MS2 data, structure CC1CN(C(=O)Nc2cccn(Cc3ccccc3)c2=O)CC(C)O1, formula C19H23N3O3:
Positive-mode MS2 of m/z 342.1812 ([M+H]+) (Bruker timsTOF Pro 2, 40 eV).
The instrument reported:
91.055 / 999 "C7H7+"; 98.097 / 87 "C6H12N+"; 116.107 / 164 "C6H14NO+"; 227.082 / 25 "C13H11N2O2+"
CCS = 186.4
